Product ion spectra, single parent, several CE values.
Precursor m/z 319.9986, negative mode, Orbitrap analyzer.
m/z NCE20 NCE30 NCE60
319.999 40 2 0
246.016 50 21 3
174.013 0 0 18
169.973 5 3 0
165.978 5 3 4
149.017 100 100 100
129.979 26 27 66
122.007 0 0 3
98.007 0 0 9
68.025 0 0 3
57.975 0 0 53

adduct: [M-H]-
fragments: 149.017 C7H5N2S-, 129.979 C4H4NS2-, 57.975 CNS-
formula: C13H11N3OS3
smiles: Cc1csc(SCC(=O)Nc2nc3ccccc3s2)n1
